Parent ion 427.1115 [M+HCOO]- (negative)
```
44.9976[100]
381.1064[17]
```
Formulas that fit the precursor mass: C16H22N4O3S2 (-0.1 ppm), C14H16F2N8OS (-0.8 ppm), C14H23ClN2O8 (-2.6 ppm), C19H21F2O4P (-3.3 ppm), C9H25ClFN6O3PS (+3.7 ppm); 77 CHNOPSFCl formulas within 5 ppm
From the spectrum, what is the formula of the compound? C16H22N4O3S2
What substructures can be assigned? amide; sulfonamide; piperidine; thiophene; imidazole
Which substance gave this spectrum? 1-[(1-ETHYL-1H-IMIDAZOL-4-YL)SULFONYL]-N-[(THIOPHEN-2-YL)METHYL]PIPERIDINE-4-CARBOXAMIDE
Translate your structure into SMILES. CCn1cnc(S(=O)(=O)N2CCC(C(=O)NCc3cccs3)CC2)c1
Which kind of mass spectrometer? Orbitrap ID-X
Which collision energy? NCE 20
